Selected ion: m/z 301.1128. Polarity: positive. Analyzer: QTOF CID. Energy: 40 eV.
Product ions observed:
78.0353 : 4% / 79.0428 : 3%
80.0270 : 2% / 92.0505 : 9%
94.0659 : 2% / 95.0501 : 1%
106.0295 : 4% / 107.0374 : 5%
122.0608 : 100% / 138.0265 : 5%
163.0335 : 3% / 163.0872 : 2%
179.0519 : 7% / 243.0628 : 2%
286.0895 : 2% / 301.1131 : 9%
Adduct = [M+H]+
Neutral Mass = 300.1045
Fragments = 163.0335 C8H7N2S+; 122.0608 C7H8NO+; 106.0295 C6H4NO+; 92.0505 C6H6N+; 78.0353 C5H4N+
Formula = C15H16N4OS
Groups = methoxy, aniline nitrogen, pyridine, thiophene, pyrimidine
Name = N-[(5-methoxypyridin-3-yl)methyl]-2,5-dimethylthieno[2,3-d]pyrimidin-4-amine
Smiles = COc1cncc(CNc2nc(C)nc3scc(C)c23)c1
